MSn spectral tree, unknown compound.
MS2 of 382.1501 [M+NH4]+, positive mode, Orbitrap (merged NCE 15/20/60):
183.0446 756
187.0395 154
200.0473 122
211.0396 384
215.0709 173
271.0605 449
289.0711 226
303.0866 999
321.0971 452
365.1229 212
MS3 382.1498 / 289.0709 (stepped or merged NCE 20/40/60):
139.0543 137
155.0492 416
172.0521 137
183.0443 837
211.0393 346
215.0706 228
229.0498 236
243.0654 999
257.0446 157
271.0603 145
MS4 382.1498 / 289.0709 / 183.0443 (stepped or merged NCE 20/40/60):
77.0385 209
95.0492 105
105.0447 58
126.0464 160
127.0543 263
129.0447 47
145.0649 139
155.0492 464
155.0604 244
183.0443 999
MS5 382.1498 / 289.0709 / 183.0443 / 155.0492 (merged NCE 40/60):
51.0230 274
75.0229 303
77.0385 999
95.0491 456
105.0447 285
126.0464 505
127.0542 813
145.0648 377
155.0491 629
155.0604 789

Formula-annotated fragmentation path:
C18H24NO8+, minus C3H11NO2 gives C15H13O6+, minus C3H6O4 gives C12H7O2+, minus CO gives C11H7O+
Q: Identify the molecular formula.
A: C18H20O8
Q: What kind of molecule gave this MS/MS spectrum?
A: Indanones
Q: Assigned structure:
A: COC(=O)CC1CC2(C(=O)c3c(O)cccc3C2(O)C(=O)OC)C(C)O1
